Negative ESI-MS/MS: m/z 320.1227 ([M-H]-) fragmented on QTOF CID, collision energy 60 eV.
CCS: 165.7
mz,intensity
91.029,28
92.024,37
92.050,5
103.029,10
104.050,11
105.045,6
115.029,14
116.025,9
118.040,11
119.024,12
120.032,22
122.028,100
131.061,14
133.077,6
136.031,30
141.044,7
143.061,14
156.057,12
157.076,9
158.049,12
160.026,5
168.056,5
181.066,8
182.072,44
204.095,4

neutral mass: 321.1300
precursor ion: C13H17F3N3O3-
fragments: 136.031 C6H3FN3-; 131.061 C8H7N2-; 122.028 C6H3FN2-; 92.024 C4H2N3-; 91.029 C5H3N2-
formula: C13H18F3N3O3
rdbe: 5
groups: carboxylic acid; methoxy; tertiary amine; pyrrolidine; imidazole; trifluoromethyl
smiles: COCC1(C(=O)O)CCCN1Cc1nccn1CC(F)(F)F
